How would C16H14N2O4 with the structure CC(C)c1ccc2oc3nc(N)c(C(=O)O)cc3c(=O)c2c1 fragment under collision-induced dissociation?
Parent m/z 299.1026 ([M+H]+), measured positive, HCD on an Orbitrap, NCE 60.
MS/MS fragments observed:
strong (>30%): 214.050 [C12H8NO3+] 223.063 [C14H9NO2+] 238.085 [C15H12NO2+] 244.097
medium (5-30%): 165.055 167.073 180.078 182.097 186.055 196.039 [C12H6NO2+] 211.063 213.066 [C12H9N2O2+] 222.055 [C14H8NO2+] 237.066 [C14H9N2O2+] 239.045 [C13H7N2O3+] 239.081 [C14H11N2O2+] 253.097 [C15H13N2O2+] 256.097 [C15H14NO3+] 265.061 [C15H9N2O3+] 281.092 [C16H13N2O3+]
